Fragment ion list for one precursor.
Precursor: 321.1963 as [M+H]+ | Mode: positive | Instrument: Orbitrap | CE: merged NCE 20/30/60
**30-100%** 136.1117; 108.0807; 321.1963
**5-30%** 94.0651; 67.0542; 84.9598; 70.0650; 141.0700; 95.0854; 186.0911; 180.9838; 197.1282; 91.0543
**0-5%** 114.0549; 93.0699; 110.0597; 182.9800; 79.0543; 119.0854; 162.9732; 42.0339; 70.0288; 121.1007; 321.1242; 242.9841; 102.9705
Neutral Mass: 320.1889
Precursor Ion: C21H25N2O+
Fragments: 186.0911 C12H12NO+, 141.0700 C11H9+, 136.1117 C9H14N+, 108.0807 C7H10N+, 95.0854 C7H11+, 91.0543 C7H7+, 70.0650 C4H8N+, 67.0542 C5H7+
Diagnostic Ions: 91.0543 = benzyl/tropylium
Formula: C21H24N2O
Rdbe: 11
Groups: amide, benzene ring
Name: N'-(1-bicyclo[2.2.1]hept-2-ylethylidene)-2-(1-naphthyl)acetohydrazide
Smiles: CC(=NNC(=O)Cc1cccc2ccccc12)C1CC2CCC1C2
